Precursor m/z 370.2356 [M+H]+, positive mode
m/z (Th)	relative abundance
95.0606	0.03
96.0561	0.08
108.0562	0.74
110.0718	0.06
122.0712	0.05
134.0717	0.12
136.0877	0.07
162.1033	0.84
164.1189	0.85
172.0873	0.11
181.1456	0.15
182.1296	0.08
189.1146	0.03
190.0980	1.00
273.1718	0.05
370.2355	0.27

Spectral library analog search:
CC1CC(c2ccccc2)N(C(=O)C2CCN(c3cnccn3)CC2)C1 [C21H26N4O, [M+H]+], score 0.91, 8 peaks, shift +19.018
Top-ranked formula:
C19H27N7O
Groups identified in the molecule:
amide; piperidine; pyrazole
Annotation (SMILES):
Cn1nccc1N1CCCC(NC(=O)C2CCN(c3cnccn3)CC2)C1
Which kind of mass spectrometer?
Bruker timsTOF Pro 2
Energy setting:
40 eV
CCS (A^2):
179.3
